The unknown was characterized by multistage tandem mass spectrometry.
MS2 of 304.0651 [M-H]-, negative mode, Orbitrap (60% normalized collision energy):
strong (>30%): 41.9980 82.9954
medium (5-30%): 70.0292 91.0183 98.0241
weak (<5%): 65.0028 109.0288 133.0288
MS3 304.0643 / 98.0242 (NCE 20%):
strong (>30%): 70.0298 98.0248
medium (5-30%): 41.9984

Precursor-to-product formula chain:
C15H14NO4S-, minus C11H10O2S gives C4H4NO2-
- Neutral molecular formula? C15H15NO4S
- Suggested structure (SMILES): CC(O)(CNC(=O)c1cccs1)c1ccc2c(c1)OCO2
